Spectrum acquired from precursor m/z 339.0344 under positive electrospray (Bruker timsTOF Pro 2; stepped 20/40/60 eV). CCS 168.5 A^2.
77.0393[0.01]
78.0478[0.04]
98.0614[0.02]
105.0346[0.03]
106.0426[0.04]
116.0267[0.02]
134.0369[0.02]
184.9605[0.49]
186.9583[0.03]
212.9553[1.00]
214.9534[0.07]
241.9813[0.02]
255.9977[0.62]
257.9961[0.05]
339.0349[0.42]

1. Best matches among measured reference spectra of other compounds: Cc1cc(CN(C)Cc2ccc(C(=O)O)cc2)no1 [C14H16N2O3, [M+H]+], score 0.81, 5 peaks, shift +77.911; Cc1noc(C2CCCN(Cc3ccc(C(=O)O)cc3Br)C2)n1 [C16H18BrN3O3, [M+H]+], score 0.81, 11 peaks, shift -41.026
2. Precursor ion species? [M+H]+
3. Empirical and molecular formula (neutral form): C14H15BrN2O3
4. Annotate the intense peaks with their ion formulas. 255.9977 C10H11BrNO2+, 212.9553 C8H6BrO2+, 184.9605 C7H6BrO+, 106.0426 C7H6O+, 78.0478 C6H6+
5. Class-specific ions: 105.0346 = benzoyl
6. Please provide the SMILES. O=C(O)c1ccc(CN(C)Cc2cc(C)on2)c(Br)c1
7. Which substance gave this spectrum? 3-bromo-4-({methyl[(5-methyl-1,2-oxazol-3-yl)methyl]amino}methyl)benzoic acid
